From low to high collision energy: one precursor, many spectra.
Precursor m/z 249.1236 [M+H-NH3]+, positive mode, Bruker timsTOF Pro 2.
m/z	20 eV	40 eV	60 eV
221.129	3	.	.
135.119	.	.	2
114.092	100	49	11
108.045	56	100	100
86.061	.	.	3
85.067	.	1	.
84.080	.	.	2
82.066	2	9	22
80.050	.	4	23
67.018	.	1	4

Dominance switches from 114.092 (C6H12NO+) to 108.045 (C6H6NO+) across the collision energy range.
{"fragments": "114.092 C6H12NO+, 108.045 C6H6NO+, 82.066 C5H8N+, 80.050 C5H6N+", "formula": "C13H19N3O3", "smiles": "c1cc(C(=O)N2CCCC2(COC)C(N)=O)c(C)[nH]1"}
